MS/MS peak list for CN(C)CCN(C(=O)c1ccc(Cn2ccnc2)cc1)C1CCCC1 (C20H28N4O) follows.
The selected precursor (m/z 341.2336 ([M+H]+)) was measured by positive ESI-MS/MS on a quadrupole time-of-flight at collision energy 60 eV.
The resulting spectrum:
mz:90.0466 | height:18
mz:103.0547 | height:13
mz:105.0703 | height:27
mz:118.0416 | height:31
mz:130.0656 | height:63
mz:157.0761 | height:9
mz:160.0760 | height:100
mz:185.0714 | height:12
CCS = 193.4
